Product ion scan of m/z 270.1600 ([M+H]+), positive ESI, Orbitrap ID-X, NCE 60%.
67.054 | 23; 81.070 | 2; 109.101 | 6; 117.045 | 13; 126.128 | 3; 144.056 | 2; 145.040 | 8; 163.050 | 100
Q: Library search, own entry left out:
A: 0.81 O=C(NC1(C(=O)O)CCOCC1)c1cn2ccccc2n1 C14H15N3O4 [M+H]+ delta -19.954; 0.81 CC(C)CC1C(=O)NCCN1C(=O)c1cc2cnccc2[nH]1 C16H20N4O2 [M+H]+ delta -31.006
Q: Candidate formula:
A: C16H19N3O
Q: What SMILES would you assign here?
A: O=C(c1c[nH]c2cccnc12)N1CCCC1C1CCC1
